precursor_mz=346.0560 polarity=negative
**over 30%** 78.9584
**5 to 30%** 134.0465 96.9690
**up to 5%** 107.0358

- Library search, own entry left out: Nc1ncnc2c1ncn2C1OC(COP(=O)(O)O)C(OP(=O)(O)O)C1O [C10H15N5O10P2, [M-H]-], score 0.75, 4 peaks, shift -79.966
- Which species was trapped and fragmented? [M-H]-
- What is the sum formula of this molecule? C10H14N5O7P
- Notable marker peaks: 96.9690 = dihydrogen phosphate, 78.9584 = metaphosphate
- What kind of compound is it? Nucleosides, nucleotides, and analogues > Purine nucleotides > Purine ribonucleotides
- Natural-product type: Carbohydrates; Nucleosides
- Suggested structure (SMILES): Nc1ncnc2c1ncn2C1OC(COP(=O)(O)O)C(O)C1O
- Compound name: 5'-adenylic acid
- Source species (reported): Homo sapiens, Caenorhabditis elegans, Phaseolus vulgaris, Arabidopsis thaliana
- Instrument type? Orbitrap ID-X
- CE: NCE 60
